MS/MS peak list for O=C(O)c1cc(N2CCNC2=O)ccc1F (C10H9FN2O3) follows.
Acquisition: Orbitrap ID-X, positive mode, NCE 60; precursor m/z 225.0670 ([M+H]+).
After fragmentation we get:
179.0617, 318 C9H8FN2O+; 155.0377, 84 C7H6FNO2+; 152.0506, 122 C8H7FNO+; 151.0667, 59 C8H8FN2+; 151.0301, 72 C7H4FN2O+; 136.0557, 174 C8H7FN+; 135.0479, 135 C8H6FN+; 124.0556, 99 C7H7FN+; 124.0192, 205 C6H3FNO+; 123.0478, 624 C7H6FN+; 123.0356, 91 C6H4FN2+; 122.0400, 112 C7H5FN+; 110.0400, 67 C6H5FN+; 109.0447, 1000 C7H6F+; 105.0572, 54 C7H7N+; 104.0494, 84 C7H6N+; 96.0369, 63 C6H5F+; 91.0541, 60; 83.0290, 224; 56.0494, 96 C3H6N+
